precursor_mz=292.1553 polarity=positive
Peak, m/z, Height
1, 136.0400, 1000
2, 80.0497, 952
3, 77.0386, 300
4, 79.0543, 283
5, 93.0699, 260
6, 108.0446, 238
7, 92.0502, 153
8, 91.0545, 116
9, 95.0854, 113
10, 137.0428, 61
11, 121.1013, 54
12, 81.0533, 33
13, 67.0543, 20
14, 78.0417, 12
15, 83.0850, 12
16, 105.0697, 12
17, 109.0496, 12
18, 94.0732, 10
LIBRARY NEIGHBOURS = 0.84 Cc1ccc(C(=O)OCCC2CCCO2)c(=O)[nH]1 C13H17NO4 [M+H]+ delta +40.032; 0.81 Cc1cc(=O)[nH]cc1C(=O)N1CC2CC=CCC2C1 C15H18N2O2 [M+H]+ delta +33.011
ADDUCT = [M+H]+
FORMULA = C16H21NO4
SMILES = O=C(CCC1CCCCC1)Nc1ccc(C(=O)O)c(O)c1
INSTRUMENT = Bruker timsTOF Pro 2
COLLISION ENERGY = 60 eV
